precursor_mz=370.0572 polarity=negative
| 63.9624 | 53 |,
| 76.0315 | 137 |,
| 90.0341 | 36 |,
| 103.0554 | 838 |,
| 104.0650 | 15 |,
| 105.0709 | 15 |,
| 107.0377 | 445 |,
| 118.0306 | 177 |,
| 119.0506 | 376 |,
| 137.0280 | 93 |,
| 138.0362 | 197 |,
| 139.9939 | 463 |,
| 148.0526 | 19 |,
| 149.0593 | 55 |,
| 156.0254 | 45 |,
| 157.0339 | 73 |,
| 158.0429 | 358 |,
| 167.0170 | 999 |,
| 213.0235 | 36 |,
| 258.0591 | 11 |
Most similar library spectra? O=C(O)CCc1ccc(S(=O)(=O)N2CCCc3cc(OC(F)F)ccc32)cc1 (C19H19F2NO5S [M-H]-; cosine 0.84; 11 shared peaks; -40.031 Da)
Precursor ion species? [M-H]-
Anyone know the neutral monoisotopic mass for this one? 371.0639
Formula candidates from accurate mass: C13H17Cl2F6N (+0.7 ppm), C16H13ClF3N3O2 (-1.0 ppm), C16H15F2NO5S (+1.6 ppm), C17H11F2N5OS (-2.1 ppm), C11H10FN7O7 (+5.1 ppm); 143 CHNOPSFCl formulas within 10 ppm
Which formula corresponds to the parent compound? C16H15F2NO5S
Identify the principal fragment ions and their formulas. 167.0170 C8H7O2S-, 139.9939 C6H4O2S-, 103.0554 C8H7-
Report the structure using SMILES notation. O=C(O)CCc1ccc(S(=O)(=O)Nc2ccc(OC(F)F)cc2)cc1
Annotated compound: 3-(4-{[4-(difluoromethoxy)phenyl]sulfamoyl}phenyl)propanoic acid
Instrument: Bruker timsTOF Pro 2
Collision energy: 60 eV
Collision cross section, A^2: 169.8
